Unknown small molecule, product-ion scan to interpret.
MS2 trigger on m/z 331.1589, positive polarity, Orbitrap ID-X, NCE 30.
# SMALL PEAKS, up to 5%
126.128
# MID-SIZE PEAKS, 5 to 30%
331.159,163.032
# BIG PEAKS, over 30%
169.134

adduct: [M+H]+
neutral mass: 330.1514
precursor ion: C17H23N4OS+
fragments: 169.134 C9H17N2O+; 163.032 C8H7N2S+
formula: C17H22N4OS
rdbe: 9
groups: amide; tertiary amine; benzene ring; piperidine
smiles: CCN1CCC(CNC(=O)c2nc(-c3ccccc3)ns2)CC1
